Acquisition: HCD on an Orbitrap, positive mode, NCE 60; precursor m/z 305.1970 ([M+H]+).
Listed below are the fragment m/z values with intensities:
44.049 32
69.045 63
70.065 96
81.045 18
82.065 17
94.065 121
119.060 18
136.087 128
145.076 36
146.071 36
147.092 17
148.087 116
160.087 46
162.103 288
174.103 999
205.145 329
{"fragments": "205.145 C11H17N4+; 174.103 C10H12N3+; 162.103 C9H12N3+", "neutral_losses": "C5H8O2 (C5H8O2 (Boc group as isobutene + CO2)) to 205.145", "formula": "C16H24N4O2", "rdbe": "7", "groups": "aniline nitrogen; carbamate", "smiles": "CN(C(=O)OC(C)(C)C)C1CN(c2cc3c(nn2)CCC3)C1"}
